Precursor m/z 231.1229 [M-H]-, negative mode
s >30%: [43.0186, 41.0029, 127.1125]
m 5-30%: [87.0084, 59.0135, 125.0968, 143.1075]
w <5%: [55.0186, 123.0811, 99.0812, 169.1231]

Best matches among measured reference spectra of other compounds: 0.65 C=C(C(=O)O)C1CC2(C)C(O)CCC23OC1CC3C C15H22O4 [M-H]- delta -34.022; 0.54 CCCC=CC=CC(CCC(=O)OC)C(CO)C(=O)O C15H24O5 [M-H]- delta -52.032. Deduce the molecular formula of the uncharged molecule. C11H20O5. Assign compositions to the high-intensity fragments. 143.1075 C8H15O2-, 127.1125 C8H15O-, 125.0968 C8H13O-, 87.0084 C3H3O3-, 59.0135 C2H3O2-, 55.0186 C3H3O-, 43.0186 C2H3O-, 41.0029 C2HO-. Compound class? Hydroxy acids and derivatives / Medium-chain hydroxy acids and derivatives. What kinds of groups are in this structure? carboxylic acid, alcohol. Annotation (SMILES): CCCCCCC(C(=O)O)C(O)CC(=O)O. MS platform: Orbitrap ID-X. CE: NCE 60%.
